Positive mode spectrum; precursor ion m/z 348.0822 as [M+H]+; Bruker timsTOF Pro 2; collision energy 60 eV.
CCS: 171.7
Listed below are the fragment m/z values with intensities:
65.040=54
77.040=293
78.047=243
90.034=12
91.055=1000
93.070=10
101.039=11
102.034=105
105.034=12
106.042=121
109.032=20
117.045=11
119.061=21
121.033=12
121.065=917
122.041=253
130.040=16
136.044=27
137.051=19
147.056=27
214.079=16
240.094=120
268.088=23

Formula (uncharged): C16H14FN3O3S. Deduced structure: COc1cccc(CS(=O)(=O)c2nnc(-c3ccccc3F)[nH]2)c1.
